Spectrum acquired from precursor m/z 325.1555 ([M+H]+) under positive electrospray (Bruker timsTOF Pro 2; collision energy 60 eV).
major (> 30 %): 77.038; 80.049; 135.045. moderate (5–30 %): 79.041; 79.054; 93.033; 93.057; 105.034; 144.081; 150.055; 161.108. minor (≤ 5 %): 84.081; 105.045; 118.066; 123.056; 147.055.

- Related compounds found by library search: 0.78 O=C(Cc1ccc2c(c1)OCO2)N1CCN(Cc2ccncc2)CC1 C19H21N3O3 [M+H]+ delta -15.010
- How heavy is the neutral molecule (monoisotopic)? 324.1474
- Deduce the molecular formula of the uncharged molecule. C19H20N2O3
- Best-matching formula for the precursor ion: C19H21N2O3+
- What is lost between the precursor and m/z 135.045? C11H14N2O
- Which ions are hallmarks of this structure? 135.045 = methylenedioxybenzyl or methoxybenzoyl, 77.038 = phenyl
- Structure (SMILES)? O=C(c1ccncc1)N(Cc1ccc2c(c1)OCO2)C1CCCC1
